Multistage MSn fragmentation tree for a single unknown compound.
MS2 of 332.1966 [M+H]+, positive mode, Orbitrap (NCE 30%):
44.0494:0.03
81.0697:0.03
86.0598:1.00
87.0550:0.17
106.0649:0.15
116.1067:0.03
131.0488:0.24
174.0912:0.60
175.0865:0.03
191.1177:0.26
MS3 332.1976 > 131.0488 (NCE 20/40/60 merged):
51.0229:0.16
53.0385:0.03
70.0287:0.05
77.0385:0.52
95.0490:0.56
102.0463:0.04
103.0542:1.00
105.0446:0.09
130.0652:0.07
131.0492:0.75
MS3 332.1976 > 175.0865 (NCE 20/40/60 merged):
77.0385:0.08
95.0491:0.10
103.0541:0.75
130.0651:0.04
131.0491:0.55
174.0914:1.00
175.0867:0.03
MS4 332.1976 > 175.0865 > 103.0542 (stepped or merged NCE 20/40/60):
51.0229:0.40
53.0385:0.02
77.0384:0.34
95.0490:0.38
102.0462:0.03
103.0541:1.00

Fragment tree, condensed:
C18H26N3O3+ -(C9H19N3O2)-> C9H7O+
C18H26N3O3+ -(C8H15NO2)-> C10H11N2O+ -(C2H4N2O)-> C8H7+
Molecular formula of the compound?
C18H25N3O3
Tentative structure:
O=C1CC(c2ccccc2)N(C(=O)NC2CCC(O)CC2)CCN1
